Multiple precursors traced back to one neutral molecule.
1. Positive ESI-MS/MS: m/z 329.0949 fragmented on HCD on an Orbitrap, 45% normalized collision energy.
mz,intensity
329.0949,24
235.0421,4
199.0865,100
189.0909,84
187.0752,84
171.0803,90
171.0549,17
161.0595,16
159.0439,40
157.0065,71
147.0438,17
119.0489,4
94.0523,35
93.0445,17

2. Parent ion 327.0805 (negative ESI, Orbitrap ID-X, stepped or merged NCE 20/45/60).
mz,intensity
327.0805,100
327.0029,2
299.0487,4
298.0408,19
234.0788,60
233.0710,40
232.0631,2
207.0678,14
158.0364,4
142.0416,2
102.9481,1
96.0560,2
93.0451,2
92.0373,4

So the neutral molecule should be 328.0876 from 329.0949 as [M+H]+; 328.0878 from 327.0805 as [M-H]-.
Formula: C17H16N2O3S
Fragments: from the [M-H]- precursor, 299.0487 C15H11N2O3S-, 298.0408 C15H10N2O3S-, 92.0373 C5H4N2-
Smiles: CCOc1ccc2cc(S(=O)(=O)Nc3ccncc3)ccc2c1
Name: 6-ethoxy-N-(4-pyridinyl)-2-naphthalenesulfonamide
